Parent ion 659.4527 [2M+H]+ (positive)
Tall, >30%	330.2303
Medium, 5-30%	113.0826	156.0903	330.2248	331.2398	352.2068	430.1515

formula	C18H27N5O
precursor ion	C36H55N10O2+
fragments	330.2303 C18H28N5O+; 113.0826 C4H9N4+
smiles	CC(C)c1ccc(C(NC(=O)NCc2ncn(C)n2)C(C)C)cc1
instrument	Bruker timsTOF Pro 2
collision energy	20 eV
ccs	259.9
